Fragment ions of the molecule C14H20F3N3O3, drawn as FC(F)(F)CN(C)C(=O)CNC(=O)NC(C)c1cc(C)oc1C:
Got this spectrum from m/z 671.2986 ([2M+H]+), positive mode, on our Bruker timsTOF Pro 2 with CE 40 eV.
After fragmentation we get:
>30% at m/z 123.081, 171.075.
5-30% at m/z 114.052, 172.071, 197.053.
<5% at m/z 214.080.
